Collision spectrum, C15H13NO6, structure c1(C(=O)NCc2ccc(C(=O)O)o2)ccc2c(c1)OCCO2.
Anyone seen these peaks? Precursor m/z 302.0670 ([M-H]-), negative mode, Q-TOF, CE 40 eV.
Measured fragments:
# m/z,intensità,assegnazione
107.012,5.6,
121.032,5.5,
132.047,12.7,C8H6NO-
135.044,9.6,C8H7O2-
158.061,30.0,C10H8NO-
172.042,10.6,C10H6NO2-
174.022,19.9,
174.057,26.3,C10H8NO2-
176.033,5.3,
178.051,81.2,C9H8NO3-
184.041,28.7,C11H6NO2-
186.019,6.3,
186.029,5.8,
186.054,12.1,
187.028,12.8,
188.035,17.5,
202.051,56.1,C11H8NO3-
213.044,9.0,C12H7NO3-
215.022,100.0,
